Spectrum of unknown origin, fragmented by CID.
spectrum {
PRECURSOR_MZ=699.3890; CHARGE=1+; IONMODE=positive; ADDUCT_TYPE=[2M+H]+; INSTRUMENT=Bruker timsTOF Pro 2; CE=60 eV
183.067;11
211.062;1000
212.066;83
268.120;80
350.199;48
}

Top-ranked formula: C20H23N5O. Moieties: amide, nitrile, benzene ring, pyrazole. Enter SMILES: N#Cc1cnn(-c2ccc(C(=O)N(C3CCCCC3)C3CC3)cc2)c1N.
